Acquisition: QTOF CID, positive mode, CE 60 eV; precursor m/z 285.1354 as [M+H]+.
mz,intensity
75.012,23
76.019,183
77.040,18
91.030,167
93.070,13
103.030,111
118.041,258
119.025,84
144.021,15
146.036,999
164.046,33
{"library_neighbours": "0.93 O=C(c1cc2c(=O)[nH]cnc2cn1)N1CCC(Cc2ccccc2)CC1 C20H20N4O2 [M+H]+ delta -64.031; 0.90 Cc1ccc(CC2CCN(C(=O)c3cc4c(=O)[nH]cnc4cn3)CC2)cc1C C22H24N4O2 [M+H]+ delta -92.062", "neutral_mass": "284.1273", "candidate_formulas": "C15H16N4O2 (+2.8 ppm), C11H22ClFN2O3 (-7.7 ppm), C12H20N4O2S (-9.1 ppm); 26 CHNOPSFCl formulas within 10 ppm", "formula": "C15H16N4O2", "fragments": "146.036 C7H4N3O+, 118.041 C6H4N3+, 76.019 C5H2N+", "smiles": "C1CC1(CNC(=O)c1cc2c(=O)[nH]cnc2cn1)C1CC1", "name": "N-({[1,1'-bi(cyclopropane)]-1-yl}methyl)-4-oxo-3H,4H-pyrido[3,4-d]pyrimidine-6-carboxamide"}
